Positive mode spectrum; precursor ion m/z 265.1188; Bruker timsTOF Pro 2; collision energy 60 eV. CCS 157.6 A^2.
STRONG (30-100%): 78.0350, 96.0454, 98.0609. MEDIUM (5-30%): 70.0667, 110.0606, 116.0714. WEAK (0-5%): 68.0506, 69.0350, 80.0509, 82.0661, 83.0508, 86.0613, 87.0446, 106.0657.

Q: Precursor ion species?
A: [M+H]+
Q: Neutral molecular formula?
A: C13H16N2O4
Q: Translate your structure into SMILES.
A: O=C(O)C1CCN(C(=O)CCn2ccccc2=O)C1
